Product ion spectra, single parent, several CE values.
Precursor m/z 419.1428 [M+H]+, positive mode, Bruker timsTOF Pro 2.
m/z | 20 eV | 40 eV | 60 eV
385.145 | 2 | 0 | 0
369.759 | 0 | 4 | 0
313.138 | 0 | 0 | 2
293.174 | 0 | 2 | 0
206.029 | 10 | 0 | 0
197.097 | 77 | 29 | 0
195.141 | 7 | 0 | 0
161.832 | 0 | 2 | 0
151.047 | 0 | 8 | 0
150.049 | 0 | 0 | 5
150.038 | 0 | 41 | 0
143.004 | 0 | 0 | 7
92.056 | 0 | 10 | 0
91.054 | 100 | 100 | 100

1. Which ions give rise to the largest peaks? 206.029 C10H8NO2S+; 197.097 C14H13O+; 150.038 C8H8NS+; 91.054 C7H7+
2. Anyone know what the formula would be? C24H22N2O3S
3. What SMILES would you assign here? O=C(CN1C(=O)CSc2ccccc21)NCc1ccc(OCc2ccccc2)cc1
